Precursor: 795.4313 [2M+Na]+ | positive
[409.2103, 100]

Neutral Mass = 386.2206
Formula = C22H30N2O4
Instrument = Bruker timsTOF Pro 2
Collision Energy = stepped 20/40/60 eV
Ccs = 272.7
